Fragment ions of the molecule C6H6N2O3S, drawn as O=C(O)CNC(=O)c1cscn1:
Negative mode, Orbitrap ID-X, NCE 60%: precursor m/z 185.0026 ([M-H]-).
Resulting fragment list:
<mass>56.980 59.991 83.991 57.975 114.001 41.998 50.003 70.983</mass>
<intensity>100.0 25.4 21.5 16.9 11.0 10.0 3.2 3.1</intensity>
